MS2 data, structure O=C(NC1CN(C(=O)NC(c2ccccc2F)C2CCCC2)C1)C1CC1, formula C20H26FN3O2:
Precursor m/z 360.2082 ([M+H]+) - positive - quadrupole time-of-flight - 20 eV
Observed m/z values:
109.045: 3.3 <C7H6F+>,
141.103: 100.0 <C7H13N2O+>,
167.082: 25.3 <C8H11N2O2+>,
177.108: 11.1 <C12H14F+>,
184.108: 7.8 <C8H14N3O2+>,
360.209: 41.7 <C20H27FN3O2+>
CCS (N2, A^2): 191.3
